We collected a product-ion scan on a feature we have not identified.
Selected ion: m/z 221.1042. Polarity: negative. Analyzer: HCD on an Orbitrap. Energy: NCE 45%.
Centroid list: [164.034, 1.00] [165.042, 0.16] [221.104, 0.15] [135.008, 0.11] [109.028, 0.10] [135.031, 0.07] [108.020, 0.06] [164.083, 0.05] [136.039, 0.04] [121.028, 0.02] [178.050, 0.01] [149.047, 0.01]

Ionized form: [M-H]-. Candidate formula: C10H14N4O2. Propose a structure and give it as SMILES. CC(C)Cn1c(=O)n(C)c(=O)c2[nH]cnc21. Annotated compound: 3-Isobutyl-1-methylxanthine.
